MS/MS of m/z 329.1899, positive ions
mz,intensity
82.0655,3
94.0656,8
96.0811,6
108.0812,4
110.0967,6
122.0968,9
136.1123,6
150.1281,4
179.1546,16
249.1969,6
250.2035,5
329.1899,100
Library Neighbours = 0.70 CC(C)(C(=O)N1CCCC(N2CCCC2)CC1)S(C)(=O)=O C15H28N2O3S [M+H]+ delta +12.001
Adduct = [M+H]+
Formula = C16H28N2O3S
Fragments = 179.1546 C11H19N2+; 122.0968 C8H12N+; 94.0656 C6H8N+
Smiles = CC(C)(C(=O)N1CCC2C(CCCN2C2CC2)C1)S(C)(=O)=O
Instrument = Bruker timsTOF Pro 2
Collision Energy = 20/40/60 eV combined
Ccs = 176.7
